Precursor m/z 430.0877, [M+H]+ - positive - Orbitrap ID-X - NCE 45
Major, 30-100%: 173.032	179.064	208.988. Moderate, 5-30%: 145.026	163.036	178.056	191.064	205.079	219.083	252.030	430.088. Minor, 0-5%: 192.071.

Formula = C18H18F3N3O2S2
Smiles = Cc1nn(CCNS(=O)(=O)c2cccc(C(F)(F)F)c2)c(C)c1-c1ccsc1
